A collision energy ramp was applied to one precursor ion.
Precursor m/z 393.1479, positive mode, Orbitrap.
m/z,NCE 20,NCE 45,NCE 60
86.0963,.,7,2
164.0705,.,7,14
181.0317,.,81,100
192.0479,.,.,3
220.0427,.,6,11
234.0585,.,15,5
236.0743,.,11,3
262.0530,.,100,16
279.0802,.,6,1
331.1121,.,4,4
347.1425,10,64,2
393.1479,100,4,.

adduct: [M+H]+
formula: C19H24N2O5S
class: Carboxylic acids and derivatives / Amino acids, peptides, and analogues
smiles: COc1ccc(-c2nc(C)c(C(=O)NC(CC(C)C)C(=O)O)s2)cc1OC
name: EiM08-12818
